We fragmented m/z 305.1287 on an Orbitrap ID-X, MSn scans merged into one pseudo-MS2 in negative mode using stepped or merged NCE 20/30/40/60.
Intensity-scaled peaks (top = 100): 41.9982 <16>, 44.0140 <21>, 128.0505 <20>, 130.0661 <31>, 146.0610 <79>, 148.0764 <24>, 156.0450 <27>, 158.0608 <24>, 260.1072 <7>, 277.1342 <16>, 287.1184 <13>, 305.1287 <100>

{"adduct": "[M-H]-", "formula": "C19H18N2O2", "smiles": "O=C(Cc1c[nH]c2ccccc12)NC1c2ccccc2CC1O"}
